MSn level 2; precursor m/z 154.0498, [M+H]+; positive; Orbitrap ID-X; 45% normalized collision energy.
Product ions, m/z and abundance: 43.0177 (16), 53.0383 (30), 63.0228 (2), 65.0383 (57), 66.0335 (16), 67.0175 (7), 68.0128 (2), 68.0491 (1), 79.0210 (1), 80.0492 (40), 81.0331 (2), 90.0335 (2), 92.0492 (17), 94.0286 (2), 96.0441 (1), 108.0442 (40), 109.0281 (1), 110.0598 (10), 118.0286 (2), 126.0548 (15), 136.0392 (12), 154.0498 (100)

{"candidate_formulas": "C7H7NO3 (-0.5 ppm), C5H9F2NS (+1.0 ppm)", "formula": "C7H7NO3", "fragments": "126.0548 C6H8NO2+, 108.0442 C6H6NO+, 92.0492 C6H6N+, 80.0492 C5H6N+, 66.0335 C4H4N+", "smiles": "Cc1cc(=O)[nH]cc1C(=O)O", "name": "4-methyl-6-oxo-1,6-dihydropyridine-3-carboxylic acid"}
